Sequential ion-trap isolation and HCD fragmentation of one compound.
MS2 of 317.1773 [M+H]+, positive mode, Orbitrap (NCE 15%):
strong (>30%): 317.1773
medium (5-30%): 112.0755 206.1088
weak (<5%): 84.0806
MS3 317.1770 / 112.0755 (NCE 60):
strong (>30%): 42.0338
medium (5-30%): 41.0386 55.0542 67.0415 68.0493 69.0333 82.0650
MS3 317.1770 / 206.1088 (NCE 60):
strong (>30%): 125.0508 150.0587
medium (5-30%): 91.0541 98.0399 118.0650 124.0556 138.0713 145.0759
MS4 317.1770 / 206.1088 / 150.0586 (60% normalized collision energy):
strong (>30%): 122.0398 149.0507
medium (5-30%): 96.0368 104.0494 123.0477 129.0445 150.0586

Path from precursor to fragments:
C17H22FN4O+, minus C11H12FN3 gives C6H10NO+
C17H22FN4O+, minus C6H9NO gives C11H13FN3+
1. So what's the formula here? C17H21FN4O
2. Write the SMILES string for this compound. Cc1cc(C)n(-c2ccc(NC(=O)C3CCN(C)C3)cc2F)n1
